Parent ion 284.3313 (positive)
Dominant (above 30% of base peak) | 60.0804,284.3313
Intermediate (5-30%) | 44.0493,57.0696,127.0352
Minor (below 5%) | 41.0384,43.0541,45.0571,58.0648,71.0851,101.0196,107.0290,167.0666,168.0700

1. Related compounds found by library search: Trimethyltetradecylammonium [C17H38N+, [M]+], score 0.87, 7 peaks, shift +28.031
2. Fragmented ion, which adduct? [M]+
3. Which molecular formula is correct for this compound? C19H42N+
4. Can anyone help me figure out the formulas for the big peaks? 60.0804 C3H10N+; 57.0696 C4H9+; 44.0493 C2H6N+
5. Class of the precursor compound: Organic nitrogen compounds > Organonitrogen compounds > Quaternary ammonium salts
6. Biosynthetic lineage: Fatty acids; Fatty acyls
7. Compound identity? cetrimonium
8. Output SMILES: CCCCCCCCCCCCCCCC[N+](C)(C)C
9. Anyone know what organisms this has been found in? Streptomyces mobaraensis
10. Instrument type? Orbitrap ID-X, MSn scans merged into one pseudo-MS2
11. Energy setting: NCE 20/40/60 merged
